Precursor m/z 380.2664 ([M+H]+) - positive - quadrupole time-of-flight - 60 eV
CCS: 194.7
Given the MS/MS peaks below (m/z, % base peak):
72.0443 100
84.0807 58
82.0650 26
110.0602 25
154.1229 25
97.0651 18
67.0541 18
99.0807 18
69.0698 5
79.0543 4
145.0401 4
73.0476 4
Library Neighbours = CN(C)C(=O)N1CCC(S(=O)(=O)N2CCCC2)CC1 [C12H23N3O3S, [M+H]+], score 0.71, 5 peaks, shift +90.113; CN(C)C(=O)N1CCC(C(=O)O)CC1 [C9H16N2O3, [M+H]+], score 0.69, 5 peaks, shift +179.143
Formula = C19H33N5O3
Fragments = 84.0807 C5H10N+, 82.0650 C5H8N+, 72.0443 C3H6NO+
Diagnostic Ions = 84.0807 = tetrahydropyridinium (piperidine type)
Smiles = CC(C)c1noc(C(NC2CCN(C(=O)N(C)C)CC2)C2CCOCC2)n1
Name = N,N-dimethyl-4-{[(oxan-4-yl)[3-(propan-2-yl)-1,2,4-oxadiazol-5-yl]methyl]amino}piperidine-1-carboxamide
